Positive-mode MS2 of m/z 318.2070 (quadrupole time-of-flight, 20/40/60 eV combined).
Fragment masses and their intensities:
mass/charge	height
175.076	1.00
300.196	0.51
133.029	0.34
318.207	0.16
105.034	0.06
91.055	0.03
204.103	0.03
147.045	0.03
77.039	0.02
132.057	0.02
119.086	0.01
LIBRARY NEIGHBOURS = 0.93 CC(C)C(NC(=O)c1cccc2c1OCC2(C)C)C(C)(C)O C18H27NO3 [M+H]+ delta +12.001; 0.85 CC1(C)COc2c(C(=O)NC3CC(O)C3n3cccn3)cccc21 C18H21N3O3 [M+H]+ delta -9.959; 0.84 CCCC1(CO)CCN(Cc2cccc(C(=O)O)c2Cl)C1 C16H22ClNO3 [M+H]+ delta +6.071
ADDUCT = [M+H]+
NEUTRAL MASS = 317.1991
FORMULA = C19H27NO3
GROUPS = amide; alcohol; benzene ring; piperidine
SMILES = CCCC1(O)CCN(C(=O)c2cccc3c2OCC3(C)C)CC1
